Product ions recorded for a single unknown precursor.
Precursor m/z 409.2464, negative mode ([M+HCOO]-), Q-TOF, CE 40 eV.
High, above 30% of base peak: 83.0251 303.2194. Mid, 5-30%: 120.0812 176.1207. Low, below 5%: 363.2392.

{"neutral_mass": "364.2474", "fragments": "303.2194 C17H27N4O-; 176.1207 C10H14N3-; 83.0251 C3H3N2O-", "formula": "C19H32N4O3", "rdbe": "6", "groups": "amide", "smiles": "Cc1nc(C2(NC(=O)CCCNC(=O)C(C)(C)C)CCCCCC2)no1"}
